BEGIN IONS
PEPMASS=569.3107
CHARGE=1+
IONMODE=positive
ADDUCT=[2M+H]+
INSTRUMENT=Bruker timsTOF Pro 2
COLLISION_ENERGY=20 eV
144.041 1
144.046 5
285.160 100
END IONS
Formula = C17H20N2O2
Fragments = 285.160 C17H21N2O2+, 144.046 C9H6NO+
Groups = amide; benzene ring; indole; morpholine
Smiles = O=C(c1ccc2cc[nH]c2c1)N1CCOC2CCCCC21
